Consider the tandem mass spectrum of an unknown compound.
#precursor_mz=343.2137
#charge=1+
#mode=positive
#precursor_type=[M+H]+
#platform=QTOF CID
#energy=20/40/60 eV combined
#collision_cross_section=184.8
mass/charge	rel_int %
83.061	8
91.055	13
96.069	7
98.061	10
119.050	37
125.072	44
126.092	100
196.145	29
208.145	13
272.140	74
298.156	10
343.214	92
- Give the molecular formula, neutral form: C19H26N4O2
- Which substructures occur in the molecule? amide, tertiary amine, benzene ring, morpholine, imidazole
- SMILES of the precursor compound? CCN1CCOC(CNC(=O)c2cccc(C)c2)C1c1cncn1C
- What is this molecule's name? N-{[(2S,3S)-4-ethyl-3-(1-methyl-1H-imidazol-5-yl)morpholin-2-yl]methyl}-3-methylbenzamide
